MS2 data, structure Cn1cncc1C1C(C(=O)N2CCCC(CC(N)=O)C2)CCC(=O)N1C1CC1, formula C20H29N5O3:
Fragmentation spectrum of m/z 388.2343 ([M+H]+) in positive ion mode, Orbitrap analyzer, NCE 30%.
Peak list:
[126.091,8] (C7H12NO+);
[143.118,47] (C7H15N2O+);
[147.055,5] (C8H7N2O+);
[161.071,5] (C9H9N2O+);
[163.087,18] (C9H11N2O+);
[164.071,4] (C9H10NO2+);
[189.066,36] (C10H9N2O2+);
[202.134,2] (C12H16N3+);
[220.145,9] (C12H18N3O+);
[246.124,100] (C13H16N3O2+);
[331.177,7] (C17H23N4O3+);
[388.234,7] (C20H30N5O3+)
